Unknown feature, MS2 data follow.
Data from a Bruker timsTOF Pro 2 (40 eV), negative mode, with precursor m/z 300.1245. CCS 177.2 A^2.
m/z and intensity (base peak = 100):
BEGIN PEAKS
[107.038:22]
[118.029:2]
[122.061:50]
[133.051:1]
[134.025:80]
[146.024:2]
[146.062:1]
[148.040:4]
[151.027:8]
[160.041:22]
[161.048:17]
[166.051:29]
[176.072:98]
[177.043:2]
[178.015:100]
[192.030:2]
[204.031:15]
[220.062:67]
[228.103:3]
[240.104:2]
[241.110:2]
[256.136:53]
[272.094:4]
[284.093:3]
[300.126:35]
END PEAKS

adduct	[M-H]-
neutral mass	301.1314
precursor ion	C17H18NO4-
fragments	256.136 C16H18NO2-; 220.062 C11H10NO4-; 178.015 C8H4NO4-; 176.072 C10H10NO2-; 134.025 C7H4NO2-
neutral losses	CO2 (carbon dioxide) to 256.136
formula	C17H19NO4
rdbe	9
groups	carboxylic acid; amide; methoxy; benzene ring
smiles	COc1cc(NC(=O)C2CC3C=CC2CC3)ccc1C(=O)O
name	rac-4-[(1R,2R,4R)-bicyclo[2.2.2]oct-5-ene-2-amido]-2-methoxybenzoic acid
